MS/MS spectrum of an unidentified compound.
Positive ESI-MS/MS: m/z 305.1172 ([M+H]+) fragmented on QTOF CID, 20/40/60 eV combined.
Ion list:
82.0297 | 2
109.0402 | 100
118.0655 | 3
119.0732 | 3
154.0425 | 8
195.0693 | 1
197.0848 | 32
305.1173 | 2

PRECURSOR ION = C15H18ClN4O+
FORMULA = C15H17ClN4O
SMILES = Cc1[nH]ncc1C(=O)N1CCN(c2cccc(Cl)c2)CC1
